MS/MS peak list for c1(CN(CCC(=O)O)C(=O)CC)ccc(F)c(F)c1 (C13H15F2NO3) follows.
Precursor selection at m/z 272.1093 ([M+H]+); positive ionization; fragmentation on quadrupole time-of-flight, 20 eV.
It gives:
peak_list <- data.frame(MZ = c(127.036, 128.071, 156.063, 198.074, 212.088, 216.084, 254.100),
  ab = c(100, 2, 44, 8, 5, 41, 9),
  ion = c("C7H5F2+", "C6H10NO2+", "C8H8F2N+", "C10H10F2NO+", "C11H12F2NO+", "C10H12F2NO2+", "C13H14F2NO2+"))
CCS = 156.6
